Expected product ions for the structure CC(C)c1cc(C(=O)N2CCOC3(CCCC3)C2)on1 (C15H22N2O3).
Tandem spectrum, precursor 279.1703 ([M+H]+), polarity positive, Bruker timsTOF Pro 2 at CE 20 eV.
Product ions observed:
moz: 81.070 relInt: 14 label: C6H9+
moz: 139.051 relInt: 9 label: C6H7N2O2+
moz: 157.061 relInt: 4
moz: 181.098 relInt: 25 label: C9H13N2O2+
moz: 182.082 relInt: 5 label: C9H12NO3+
moz: 199.109 relInt: 48 label: C9H15N2O3+
moz: 211.109 relInt: 10 label: C10H15N2O3+
moz: 237.124 relInt: 4 label: C12H17N2O3+
moz: 279.171 relInt: 100 label: C15H23N2O3+
Ion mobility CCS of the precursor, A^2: 169.0
